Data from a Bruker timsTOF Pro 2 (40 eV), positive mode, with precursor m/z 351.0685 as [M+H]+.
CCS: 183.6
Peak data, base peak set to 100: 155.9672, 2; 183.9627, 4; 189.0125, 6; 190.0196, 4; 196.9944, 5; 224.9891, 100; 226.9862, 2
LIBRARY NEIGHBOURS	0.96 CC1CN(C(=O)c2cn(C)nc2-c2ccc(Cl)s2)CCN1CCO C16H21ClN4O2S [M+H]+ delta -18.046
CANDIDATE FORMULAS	C9H10F3N8O2P (-1.2 ppm), C15H15ClN4O2S (+2.3 ppm), C10H16Cl2N8S (+4.7 ppm), C16H10N6O2S (+7.5 ppm); 133 CHNOPSFCl formulas within 10 ppm
FORMULA	C15H15ClN4O2S
SMILES	Cn1cc(C(=O)N2CC(=O)N(C3CC3)C2)c(-c2ccc(Cl)s2)n1
NAME	1-[3-(5-chlorothiophen-2-yl)-1-methyl-1H-pyrazole-4-carbonyl]-3-cyclopropylimidazolidin-4-one
